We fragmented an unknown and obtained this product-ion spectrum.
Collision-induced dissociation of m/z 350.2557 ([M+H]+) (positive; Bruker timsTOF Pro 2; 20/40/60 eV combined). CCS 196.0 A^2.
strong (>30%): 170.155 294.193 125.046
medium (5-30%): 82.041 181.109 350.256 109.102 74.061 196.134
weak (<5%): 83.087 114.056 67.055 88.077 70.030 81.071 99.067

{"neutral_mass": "349.2478", "precursor_ion": "C18H32N5O2+", "fragments": "294.193 C14H24N5O2+, 181.109 C8H13N4O+, 170.155 C10H20NO+, 125.046 C4H5N4O+, 82.041 C3H4N3+", "neutral_losses": "C4H8 (butene) to 294.193", "formula": "C18H31N5O2", "rdbe": "6", "groups": "urea, morpholine", "smiles": "CC(C)(C)n1ncnc1CNC(=O)N1CCOC(C2CCCCC2)C1"}
